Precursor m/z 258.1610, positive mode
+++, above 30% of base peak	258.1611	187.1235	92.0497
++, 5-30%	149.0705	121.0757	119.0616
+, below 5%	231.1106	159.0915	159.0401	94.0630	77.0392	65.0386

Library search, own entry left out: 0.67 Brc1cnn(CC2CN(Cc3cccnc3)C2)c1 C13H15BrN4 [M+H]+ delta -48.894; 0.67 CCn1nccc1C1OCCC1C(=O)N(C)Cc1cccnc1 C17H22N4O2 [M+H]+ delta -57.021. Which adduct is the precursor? [M+H-H2O]+. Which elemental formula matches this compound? C15H21N3O2. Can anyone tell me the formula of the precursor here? C15H20N3O+. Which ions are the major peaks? 121.0757 C7H9N2+; 119.0616 C7H7N2+; 92.0497 C6H6N+. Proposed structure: Cc1ccnc(NC(=O)CN(C)C(=O)C2CCCC2)c1. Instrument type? Bruker timsTOF Pro 2. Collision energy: stepped 20/40/60 eV. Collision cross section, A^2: 158.9.
